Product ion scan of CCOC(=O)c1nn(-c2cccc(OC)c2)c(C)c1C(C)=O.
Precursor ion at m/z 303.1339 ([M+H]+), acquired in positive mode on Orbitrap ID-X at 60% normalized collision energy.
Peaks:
187.087  100.0% "C11H11N2O+"
172.063  86.3%
257.092  34.1% "C14H13N2O3+"
160.076  29.1%
43.018  21.9% "C2H3O+"
148.076  11.0%
186.079  10.7% "C11H10N2O+"
144.068  8.1%
125.060  6.8%
95.049  6.3% "C6H7O+"
156.068  6.2% "C10H8N2+"
242.069  5.2% "C13H10N2O3+"
